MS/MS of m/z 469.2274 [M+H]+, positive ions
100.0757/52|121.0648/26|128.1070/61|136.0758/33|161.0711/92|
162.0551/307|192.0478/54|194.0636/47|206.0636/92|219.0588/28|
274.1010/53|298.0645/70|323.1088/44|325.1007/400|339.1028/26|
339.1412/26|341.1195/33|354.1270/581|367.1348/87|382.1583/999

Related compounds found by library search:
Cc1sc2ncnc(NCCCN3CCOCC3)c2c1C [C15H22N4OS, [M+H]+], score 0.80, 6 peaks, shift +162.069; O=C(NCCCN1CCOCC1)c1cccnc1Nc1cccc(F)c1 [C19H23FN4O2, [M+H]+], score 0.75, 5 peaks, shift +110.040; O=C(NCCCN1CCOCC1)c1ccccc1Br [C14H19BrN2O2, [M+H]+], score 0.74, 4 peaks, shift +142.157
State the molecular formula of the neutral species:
C25H32N4O3S
Major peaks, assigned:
382.1583 C21H24N3O2S+; 354.1270 C19H20N3O2S+; 325.1007 C18H17N2O2S+; 298.0645 C15H12N3O2S+; 128.1070 C7H14NO+
What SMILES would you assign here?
COc1ccc(-n2c(NCCCN3CCOCC3)nc3sc4c(c3c2=O)CCCCC4)cc1
Which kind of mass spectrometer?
Orbitrap ID-X
CE:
60% (normalized)
